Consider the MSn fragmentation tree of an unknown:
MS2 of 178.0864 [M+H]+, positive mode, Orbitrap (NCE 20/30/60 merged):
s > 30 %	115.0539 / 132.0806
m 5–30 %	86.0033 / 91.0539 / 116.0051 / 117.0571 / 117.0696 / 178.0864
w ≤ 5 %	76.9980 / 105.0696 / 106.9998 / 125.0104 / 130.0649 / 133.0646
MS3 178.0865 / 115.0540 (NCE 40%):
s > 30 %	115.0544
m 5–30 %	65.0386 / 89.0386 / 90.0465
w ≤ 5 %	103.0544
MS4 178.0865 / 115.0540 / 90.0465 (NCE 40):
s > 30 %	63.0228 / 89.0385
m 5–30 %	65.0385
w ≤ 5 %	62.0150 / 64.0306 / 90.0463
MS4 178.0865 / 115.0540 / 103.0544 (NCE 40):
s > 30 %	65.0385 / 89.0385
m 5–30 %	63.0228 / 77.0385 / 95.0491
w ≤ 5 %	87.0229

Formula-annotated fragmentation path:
C10H12NO2+, minus CH5NO2 gives C9H7+, minus C2H gives C7H6+
C10H12NO2+, minus CH5NO2 gives C9H7+, minus C gives C8H7+
formula: C10H11NO2
smiles: O=C(O)C1(N)Cc2ccccc2C1
